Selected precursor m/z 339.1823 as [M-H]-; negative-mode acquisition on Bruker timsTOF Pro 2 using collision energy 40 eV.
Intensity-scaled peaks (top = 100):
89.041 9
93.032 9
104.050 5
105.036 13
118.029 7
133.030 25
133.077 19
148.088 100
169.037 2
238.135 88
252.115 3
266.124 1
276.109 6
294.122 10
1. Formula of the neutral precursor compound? C19H24N4O2
2. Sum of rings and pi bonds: 10
3. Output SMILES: CN(C)C(=O)COc1ccccc1CNc1ccnc(C2(C)CC2)n1
4. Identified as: N,N-dimethyl-2-[2-({[2-(1-methylcyclopropyl)pyrimidin-4-yl]amino}methyl)phenoxy]acetamide
